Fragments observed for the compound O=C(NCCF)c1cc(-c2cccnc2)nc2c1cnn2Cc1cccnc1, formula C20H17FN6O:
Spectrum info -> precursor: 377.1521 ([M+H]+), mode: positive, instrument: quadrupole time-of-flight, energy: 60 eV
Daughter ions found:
286.110:46[C14H13FN5O+] 259.098:21 223.099:36[C10H12FN4O+] 210.072:22 209.082:28[C12H9N4+] 208.077:28 182.072:42 181.067:19 168.068:28 155.061:30 93.058:46 92.050:100[C3H7FNO+]
